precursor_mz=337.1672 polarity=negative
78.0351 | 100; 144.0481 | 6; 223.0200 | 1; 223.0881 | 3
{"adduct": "[M-H]-", "formula": "C19H22N4O2", "fragments": "223.0881 C14H11N2O-; 78.0351 C5H4N-", "smiles": "CC(NC(=O)N1CCCC1)c1ccc(NC(=O)c2ccncc2)cc1", "instrument": "Bruker timsTOF Pro 2", "collision_energy": "60 eV", "ccs": "207.9"}
